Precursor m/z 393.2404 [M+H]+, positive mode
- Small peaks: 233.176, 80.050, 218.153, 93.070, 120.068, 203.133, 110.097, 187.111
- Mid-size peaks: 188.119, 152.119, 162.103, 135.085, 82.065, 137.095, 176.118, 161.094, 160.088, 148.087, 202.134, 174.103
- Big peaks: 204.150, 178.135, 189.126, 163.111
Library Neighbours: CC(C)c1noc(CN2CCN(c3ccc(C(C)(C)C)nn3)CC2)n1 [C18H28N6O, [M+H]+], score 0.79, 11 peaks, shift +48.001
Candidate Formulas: C22H28N6O (+1.7 ppm), C17H28F4N6 (+5.0 ppm), C16H33FN6O2S (-9.8 ppm); 48 CHNOPSFCl formulas within 10 ppm
Formula: C22H28N6O
Precursor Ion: C22H29N6O+
Smiles: Cc1cc(C(C)C)nc(N2CCN(Cc3nc4ccccc4c(=O)n3C)CC2)n1
Name: 3-methyl-2-({4-[4-methyl-6-(propan-2-yl)pyrimidin-2-yl]piperazin-1-yl}methyl)-3,4-dihydroquinazolin-4-one
Instrument: Bruker timsTOF Pro 2
Collision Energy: 60 eV
Ccs: 208.7
